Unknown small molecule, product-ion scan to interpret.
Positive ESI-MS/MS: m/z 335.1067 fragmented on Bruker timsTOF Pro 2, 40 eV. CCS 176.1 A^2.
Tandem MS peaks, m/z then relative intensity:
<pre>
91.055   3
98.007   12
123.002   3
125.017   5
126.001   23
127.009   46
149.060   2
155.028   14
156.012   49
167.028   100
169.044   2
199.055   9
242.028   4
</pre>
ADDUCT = [M+H]+
NEUTRAL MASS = 334.0987
PRECURSOR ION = C16H19N2O4S+
FRAGMENTS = 242.028 C13H8NO2S+, 167.028 C7H7N2OS+, 156.012 C6H6NO2S+, 155.028 C6H7N2OS+, 127.009 C5H5NOS+, 126.001 C5H4NOS+, 125.017 C5H5N2S+, 98.007 C4H4NS+
DIAGNOSTIC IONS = 91.055 = benzyl/tropylium
FORMULA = C16H18N2O4S
RDBE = 9
GROUPS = amide; alcohol; methoxy; benzene ring; thiazole
SMILES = COCc1nc(C(=O)N2CCOc3ccccc3C2CO)cs1
